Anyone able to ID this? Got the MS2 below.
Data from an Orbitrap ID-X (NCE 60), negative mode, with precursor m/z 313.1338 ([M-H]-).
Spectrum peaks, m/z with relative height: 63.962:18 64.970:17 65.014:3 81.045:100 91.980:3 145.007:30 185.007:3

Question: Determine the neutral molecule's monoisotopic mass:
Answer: 314.1413
Question: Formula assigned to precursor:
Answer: C13H21N4O3S-
Question: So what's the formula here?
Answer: C13H22N4O3S
Question: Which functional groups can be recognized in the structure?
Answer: tertiary amine; sulfonamide; morpholine; pyrazole
Question: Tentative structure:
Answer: Cn1cc(S(=O)(=O)NCC2(N3CCOCC3)CCC2)cn1
